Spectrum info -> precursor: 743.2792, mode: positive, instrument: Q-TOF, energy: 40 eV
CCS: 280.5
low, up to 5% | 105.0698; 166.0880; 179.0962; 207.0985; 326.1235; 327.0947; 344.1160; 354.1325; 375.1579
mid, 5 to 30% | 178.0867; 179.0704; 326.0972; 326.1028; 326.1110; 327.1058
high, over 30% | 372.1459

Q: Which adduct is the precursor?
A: [2M+H]+
Q: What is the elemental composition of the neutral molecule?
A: C20H21NO6
Q: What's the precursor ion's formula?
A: C40H43N2O12+
Q: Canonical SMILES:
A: O1CCCOc2cc(NC(=O)COc3ccc(C(=O)OCC)cc3)ccc21
Q: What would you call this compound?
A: ethyl 4-{[(3,4-dihydro-2H-1,5-benzodioxepin-7-yl)carbamoyl]methoxy}benzoate
